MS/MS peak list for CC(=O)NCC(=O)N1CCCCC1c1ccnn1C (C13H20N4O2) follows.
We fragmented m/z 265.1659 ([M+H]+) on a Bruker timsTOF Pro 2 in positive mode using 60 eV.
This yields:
+++ (> 30 %) | 95.061 [C5H7N2+] 121.076 [C7H9N2+]
++ (5–30 %) | 77.039 80.050 [C5H6N+] 83.061 [C4H7N2+] 84.082 [C5H10N+] 93.058 [C6H7N+] 94.066 [C6H8N+] 105.045 [C6H5N2+] 106.066 [C7H8N+] 108.081 [C7H10N+] 109.077 [C6H9N2+] 119.061 [C7H7N2+] 133.077 [C8H9N2+] 149.108 [C9H13N2+]
